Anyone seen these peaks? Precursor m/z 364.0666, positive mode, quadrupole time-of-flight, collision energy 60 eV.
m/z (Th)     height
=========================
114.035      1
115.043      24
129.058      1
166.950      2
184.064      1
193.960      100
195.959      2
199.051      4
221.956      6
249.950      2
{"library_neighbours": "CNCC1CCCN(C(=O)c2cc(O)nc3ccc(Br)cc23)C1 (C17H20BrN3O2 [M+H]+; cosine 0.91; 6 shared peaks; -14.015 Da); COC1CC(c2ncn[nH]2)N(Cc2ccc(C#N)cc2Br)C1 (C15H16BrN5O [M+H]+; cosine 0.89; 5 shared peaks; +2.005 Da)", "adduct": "[M+H]+", "neutral_mass": "363.0582", "formula": "C16H18BrN3O2", "smiles": "CNC1CCCN(C(=O)c2cc(O)nc3ccc(Br)cc23)C1"}
